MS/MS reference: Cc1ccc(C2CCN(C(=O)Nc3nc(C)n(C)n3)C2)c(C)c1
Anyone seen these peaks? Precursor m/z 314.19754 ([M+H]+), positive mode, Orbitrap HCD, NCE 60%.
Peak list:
139.06117 [100] C5H7N4O+
144.09308 [8] C11H12+
159.11638 [6] C12H15+
119.08517 [5] C9H11+
129.06957 [5] C10H9+
131.08511 [5] C10H11+
71.06008 [5] C3H7N2+
105.06960 [5] C8H9+
166.12244 [4]
55.05401 [3] C4H7+
113.08182 [3] C4H9N4+
109.03938 [3] C5H5N2O+
